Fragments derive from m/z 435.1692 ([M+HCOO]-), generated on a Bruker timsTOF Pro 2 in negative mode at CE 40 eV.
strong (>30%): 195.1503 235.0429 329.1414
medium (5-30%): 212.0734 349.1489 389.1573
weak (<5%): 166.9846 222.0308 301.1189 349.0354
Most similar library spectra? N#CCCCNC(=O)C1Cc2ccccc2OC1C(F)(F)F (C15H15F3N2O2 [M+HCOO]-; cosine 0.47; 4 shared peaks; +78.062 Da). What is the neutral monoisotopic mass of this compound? 390.1701. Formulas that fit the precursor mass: C17H25F3N4OS (+2.3 ppm), C18H34Cl2F2S (-4.2 ppm), C10H28FN8O3PS (-4.3 ppm); 109 CHNOPSFCl formulas within 10 ppm. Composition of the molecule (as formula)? C17H25F3N4OS. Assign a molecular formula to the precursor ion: C18H26F3N4O3S-. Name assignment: N-(4-methylcyclohexyl)-2-{4-[5-(trifluoromethyl)-1,3-thiazol-2-yl]piperazin-1-yl}acetamide. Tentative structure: CC1CCC(NC(=O)CN2CCN(c3ncc(C(F)(F)F)s3)CC2)CC1.
